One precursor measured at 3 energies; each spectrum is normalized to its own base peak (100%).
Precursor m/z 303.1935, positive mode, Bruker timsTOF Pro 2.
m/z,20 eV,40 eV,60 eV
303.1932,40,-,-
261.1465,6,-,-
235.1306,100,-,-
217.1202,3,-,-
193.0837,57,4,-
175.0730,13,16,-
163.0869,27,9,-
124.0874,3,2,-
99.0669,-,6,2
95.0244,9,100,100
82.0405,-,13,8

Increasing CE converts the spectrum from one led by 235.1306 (C10H15N6O+) to one led by 95.0244 (C4H3N2O+).
ADDUCT	[M+H]+
FRAGMENTS	235.1306 C10H15N6O+, 193.0837 C7H9N6O+, 175.0730 C7H7N6+, 163.0869 C9H11N2O+, 95.0244 C4H3N2O+, 82.0405 C3H4N3+
FORMULA	C15H22N6O
SMILES	c1(C(=O)NCc2ncnn2C(C)C)ccnn1C1CCCC1
